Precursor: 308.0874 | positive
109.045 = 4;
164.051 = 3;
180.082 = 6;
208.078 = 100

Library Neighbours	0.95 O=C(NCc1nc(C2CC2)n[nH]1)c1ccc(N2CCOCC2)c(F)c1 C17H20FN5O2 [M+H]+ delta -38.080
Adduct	[M+H]+
Neutral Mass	307.0791
Formula	C14H14FN3O2S
Fragments	208.078 C11H11FNO2+; 180.082 C10H11FNO+; 109.045 C7H6F+
Rdbe	9
Groups	amide; aniline nitrogen; benzene ring; morpholine; thiazole; aryl fluoride
Smiles	O=C(Nc1nccs1)c1ccc(N2CCOCC2)c(F)c1
Instrument	Bruker timsTOF Pro 2
Collision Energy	40 eV
Ccs	172.9
